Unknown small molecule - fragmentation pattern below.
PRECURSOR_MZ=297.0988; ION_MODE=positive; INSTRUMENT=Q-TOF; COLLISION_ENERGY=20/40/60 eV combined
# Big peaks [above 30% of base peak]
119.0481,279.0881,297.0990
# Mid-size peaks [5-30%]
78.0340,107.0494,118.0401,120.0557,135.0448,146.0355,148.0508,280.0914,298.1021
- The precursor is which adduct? [M+H]+
- Assigned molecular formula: C15H12N4O3
- SMILES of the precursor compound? c1cc(C(=O)O)ccc1CNC(=O)c1ccc2nncn2c1
